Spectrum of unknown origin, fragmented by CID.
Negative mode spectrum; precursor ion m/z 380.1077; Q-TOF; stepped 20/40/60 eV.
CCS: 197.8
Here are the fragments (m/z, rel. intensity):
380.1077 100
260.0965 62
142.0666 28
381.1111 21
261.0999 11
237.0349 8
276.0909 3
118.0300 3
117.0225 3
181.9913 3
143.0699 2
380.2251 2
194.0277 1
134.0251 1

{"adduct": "[M-H]-", "formula": "C20H19N3O3S", "name": "N-[4-(cyclopropylsulfamoyl)phenyl]-2-methylquinoline-4-carboxamide", "smiles": "Cc1cc(C(=O)Nc2ccc(S(=O)(=O)NC3CC3)cc2)c2ccccc2n1"}
